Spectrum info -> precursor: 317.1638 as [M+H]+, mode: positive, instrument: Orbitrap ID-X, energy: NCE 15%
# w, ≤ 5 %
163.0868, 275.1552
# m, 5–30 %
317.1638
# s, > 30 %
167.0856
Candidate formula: C21H20N2O. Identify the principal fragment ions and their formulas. 167.0856 C13H11+; 163.0868 C9H11N2O+. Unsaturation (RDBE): 13. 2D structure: CC(=O)Nc1ccc(NCc2ccc(-c3ccccc3)cc2)cc1.
